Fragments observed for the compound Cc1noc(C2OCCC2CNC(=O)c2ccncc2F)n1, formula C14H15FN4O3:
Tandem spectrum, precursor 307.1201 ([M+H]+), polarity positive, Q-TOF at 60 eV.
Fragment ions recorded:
#m/e, Height, Ion
76.0193, 12, 
78.0350, 7, 
83.0502, 100, C5H7O+
96.0251, 78, C5H3FN+
97.0327, 99, C5H4FN+
98.0409, 79, C5H5FN+
124.0201, 95, C6H3FNO+
153.0461, 6, C7H6FN2O+
Collision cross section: 168.8
